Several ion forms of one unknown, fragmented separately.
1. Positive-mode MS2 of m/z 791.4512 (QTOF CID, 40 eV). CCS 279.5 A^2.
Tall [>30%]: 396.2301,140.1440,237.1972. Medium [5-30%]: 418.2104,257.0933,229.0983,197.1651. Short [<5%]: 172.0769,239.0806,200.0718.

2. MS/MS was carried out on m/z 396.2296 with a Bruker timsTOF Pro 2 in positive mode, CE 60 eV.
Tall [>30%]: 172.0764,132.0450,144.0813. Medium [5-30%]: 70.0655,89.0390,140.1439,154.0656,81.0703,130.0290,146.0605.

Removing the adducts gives 395.2220 from 791.4512 as [2M+H]+, 395.2223 from 396.2296 as [M+H]+.
Which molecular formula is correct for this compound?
C23H29N3O3
Fragment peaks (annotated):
from the [M+H]+ precursor, 172.0764 C11H10NO+, 144.0813 C10H10N+, 132.0450 C8H6NO+, 89.0390 C7H5+, 70.0655 C4H8N+
Structure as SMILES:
c1ccc2c(c1)C(=O)N(C1CC1)C2C(=O)NCC(=O)N1CCC(C)C2(CCC2)C1
